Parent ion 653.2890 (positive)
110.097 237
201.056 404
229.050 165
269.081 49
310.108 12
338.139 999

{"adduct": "[2M+Na]+", "formula": "C16H18FN5O", "fragments": "110.097 C7H12N+", "smiles": "O=C(Nc1ccn(-c2ncccc2F)n1)C12CCCN1CCC2", "instrument": "Bruker timsTOF Pro 2", "collision_energy": "60 eV", "ccs": "248.1"}
